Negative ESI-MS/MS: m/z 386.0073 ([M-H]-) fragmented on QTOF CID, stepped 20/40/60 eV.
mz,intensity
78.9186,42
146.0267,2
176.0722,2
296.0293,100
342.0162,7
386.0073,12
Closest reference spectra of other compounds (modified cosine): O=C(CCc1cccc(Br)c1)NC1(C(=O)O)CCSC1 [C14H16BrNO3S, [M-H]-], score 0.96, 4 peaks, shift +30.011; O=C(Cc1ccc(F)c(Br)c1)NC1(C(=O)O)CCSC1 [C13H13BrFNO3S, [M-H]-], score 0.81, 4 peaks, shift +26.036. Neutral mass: 387.0140. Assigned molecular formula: C15H18BrNO4S. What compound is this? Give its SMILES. COc1ccc(CCC(=O)NC2(C(=O)O)CCSC2)cc1Br.
